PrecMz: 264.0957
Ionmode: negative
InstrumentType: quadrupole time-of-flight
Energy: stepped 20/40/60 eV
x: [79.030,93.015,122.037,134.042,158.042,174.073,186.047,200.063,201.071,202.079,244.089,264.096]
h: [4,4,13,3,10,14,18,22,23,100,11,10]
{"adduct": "[M-H]-", "neutral_mass": "265.1027", "neutral_losses": "FH (hydrogen fluoride) to 244.089", "formula": "C13H13F2N3O", "smiles": "CC(=O)Nc1c(C)cnn1Cc1cc(F)ccc1F"}
